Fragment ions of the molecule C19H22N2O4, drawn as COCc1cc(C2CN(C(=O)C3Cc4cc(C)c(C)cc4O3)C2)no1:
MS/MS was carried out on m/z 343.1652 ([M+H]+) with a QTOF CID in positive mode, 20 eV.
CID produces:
- tall (>30%): 147.081 [C10H11O+] 169.098 [C8H13N2O2+] 343.166 [C19H23N2O4+]
- medium (5-30%): 140.072 [C7H10NO2+] 175.076 [C11H11O2+] 315.172 [C18H23N2O3+]
- short (<5%): 109.077 [C6H9N2+] 119.086 [C9H11+] 176.108 [C11H14NO+]
